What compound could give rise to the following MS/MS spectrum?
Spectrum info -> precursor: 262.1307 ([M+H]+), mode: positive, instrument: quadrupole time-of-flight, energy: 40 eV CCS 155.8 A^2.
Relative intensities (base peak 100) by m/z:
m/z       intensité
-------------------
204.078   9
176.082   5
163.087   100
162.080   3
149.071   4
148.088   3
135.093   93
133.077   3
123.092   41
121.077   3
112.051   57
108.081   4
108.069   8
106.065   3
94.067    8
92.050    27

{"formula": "C12H15N5O2", "groups": "amide; pyridine", "smiles": "Cc1ccc(N(C)C(=O)Cn2ncn(C)c2=O)nc1"}
